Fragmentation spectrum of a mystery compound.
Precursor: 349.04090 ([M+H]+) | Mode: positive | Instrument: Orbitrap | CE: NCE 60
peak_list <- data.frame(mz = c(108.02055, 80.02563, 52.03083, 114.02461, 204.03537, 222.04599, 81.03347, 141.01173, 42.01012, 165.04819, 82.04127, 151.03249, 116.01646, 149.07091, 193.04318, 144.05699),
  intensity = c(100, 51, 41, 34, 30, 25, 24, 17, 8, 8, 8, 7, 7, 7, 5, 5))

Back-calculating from [M+H]+, 349.04090 - 1.0073 yields a neutral mass of 348.0336 Da.
Mass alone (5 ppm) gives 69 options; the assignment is C16H13ClN2O3S, error +0.2 ppm, RDBE 11.
So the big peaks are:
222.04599 C10H10N2O2S+, loss of C6H4ClO
204.03537 C10H8N2OS+, loss of C6H6ClO2
165.04819 C8H9N2S+, loss of C8H5ClO3
141.01173 C5H5N2OS+, loss of C11H9ClO2
114.02461 C4H6N2S+, loss of C12H8ClO3
81.03347 C5H5O+, loss of C11H9ClN2O2S
52.03083 C4H4+, loss of C12H10ClN2O3S
Proposed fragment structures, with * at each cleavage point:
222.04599 *Cc1ccc(C(=O)Nc2ncc(C)s2)o1
141.01173 *C(=O)Nc1ncc(C)s1
114.02461 *Nc1ncc(C)s1
81.03347 *Cc1ccc(*)o1
It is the C16H13ClN2O3S compound drawn as Cc1cnc(NC(=O)c2ccc(COc3ccccc3Cl)o2)s1.
